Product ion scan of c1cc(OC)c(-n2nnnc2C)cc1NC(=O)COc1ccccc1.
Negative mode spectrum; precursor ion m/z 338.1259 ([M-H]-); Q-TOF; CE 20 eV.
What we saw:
STRONG, above 30% of base peak: 323.1031 338.1263
MEDIUM, 5-30%: 93.0348 172.0519 188.0464 201.0550 202.0624 205.0732 237.0914 265.0971 280.1208 295.1005
CCS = 184.8
